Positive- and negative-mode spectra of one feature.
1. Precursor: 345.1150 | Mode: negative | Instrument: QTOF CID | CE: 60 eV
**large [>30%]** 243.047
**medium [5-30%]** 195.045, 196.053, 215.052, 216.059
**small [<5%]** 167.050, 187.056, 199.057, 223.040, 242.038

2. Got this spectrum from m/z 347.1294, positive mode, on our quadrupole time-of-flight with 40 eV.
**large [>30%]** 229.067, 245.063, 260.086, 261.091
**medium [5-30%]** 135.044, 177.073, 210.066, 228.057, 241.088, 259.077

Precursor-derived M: 346.1223 from 345.1150 as [M-H]-, 346.1221 from 347.1294 as [M+H]+.
Question: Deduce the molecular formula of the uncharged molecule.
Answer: C19H19FO5
Question: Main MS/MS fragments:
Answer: from the [M+H]+ precursor, 261.091 C18H13O2+, 260.086 C15H13FO3+, 259.077 C15H12FO3+, 229.067 C14H10FO2+, 135.044 C8H7O2+
Question: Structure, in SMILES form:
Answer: COc1cc(-c2cc3c(cc2OC(C)(C)C(=O)O)OCC3)ccc1F
